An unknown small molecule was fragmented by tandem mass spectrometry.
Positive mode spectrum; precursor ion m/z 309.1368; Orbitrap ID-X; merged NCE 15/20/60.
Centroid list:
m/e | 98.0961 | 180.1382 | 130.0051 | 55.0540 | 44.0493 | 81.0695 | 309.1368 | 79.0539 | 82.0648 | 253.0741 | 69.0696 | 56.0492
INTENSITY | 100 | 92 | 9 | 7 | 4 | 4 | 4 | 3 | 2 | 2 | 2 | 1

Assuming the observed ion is [M+H]+, M is 309.1368 - 1.0073 = 308.1295 Da.
Formula: C16H21ClN2O2, +1.2 ppm, RDBE 7 (one of 18 candidates at 5 ppm).
So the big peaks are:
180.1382 C11H18NO+, loss of C5H4ClNO
130.0051 C5H5ClNO+, loss of C11H17NO
98.0961 C6H12N+, loss of C10H10ClNO2
81.0695 C6H9+, loss of C10H13ClN2O2
55.0540 C4H7+, loss of C12H15ClN2O2
44.0493 C2H6N+, loss of C14H16ClNO2
This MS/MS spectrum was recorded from O=C(CC1CC1)N1CCC(COc2ccncc2Cl)CC1, which has the formula C16H21ClN2O2.
